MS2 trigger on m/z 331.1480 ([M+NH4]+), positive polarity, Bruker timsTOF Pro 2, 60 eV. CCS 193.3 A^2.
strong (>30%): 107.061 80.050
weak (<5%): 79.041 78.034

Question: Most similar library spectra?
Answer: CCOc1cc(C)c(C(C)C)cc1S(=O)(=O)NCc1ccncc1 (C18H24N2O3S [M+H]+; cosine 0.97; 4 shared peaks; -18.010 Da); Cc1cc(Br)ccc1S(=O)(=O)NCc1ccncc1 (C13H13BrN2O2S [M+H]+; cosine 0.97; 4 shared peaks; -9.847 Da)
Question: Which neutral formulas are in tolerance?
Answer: C9H21FN5O2PS (+1.3 ppm), C15H20FNO3S (-2.0 ppm), C13H14F3N5O (-2.8 ppm), C15H18ClF2N3 (-5.0 ppm), C16H18F3NS (+9.5 ppm); 42 CHNOPSFCl formulas within 10 ppm
Question: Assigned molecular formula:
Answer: C13H14F3N5O
Question: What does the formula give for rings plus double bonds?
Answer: 8
Question: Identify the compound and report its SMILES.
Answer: N1(c2cc(C(F)(F)F)ccn2)CC(OC)C(c2c[nH]nn2)C1
Question: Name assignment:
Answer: 2-[(3S,4S)-3-methoxy-4-(1H-1,2,3-triazol-4-yl)pyrrolidin-1-yl]-4-(trifluoromethyl)pyridine
